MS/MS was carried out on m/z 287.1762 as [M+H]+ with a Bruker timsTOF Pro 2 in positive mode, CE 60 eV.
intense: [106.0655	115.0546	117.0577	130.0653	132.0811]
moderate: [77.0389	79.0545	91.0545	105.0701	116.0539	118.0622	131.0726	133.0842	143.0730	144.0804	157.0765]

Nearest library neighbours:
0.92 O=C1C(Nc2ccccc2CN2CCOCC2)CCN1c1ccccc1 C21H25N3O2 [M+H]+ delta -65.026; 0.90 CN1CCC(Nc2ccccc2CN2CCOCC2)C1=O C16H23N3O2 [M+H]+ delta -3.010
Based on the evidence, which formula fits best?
C17H22N2O2
Which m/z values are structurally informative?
91.0545 = benzyl/tropylium, 77.0389 = phenyl
rdbe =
8
Compound:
3-{5-oxa-8-azaspiro[2.6]nonan-8-yl}-2,3,4,5-tetrahydro-1H-1-benzazepin-2-one
Molecular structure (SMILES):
C1COCC2(CC2)CN1C1CCc2ccccc2NC1=O
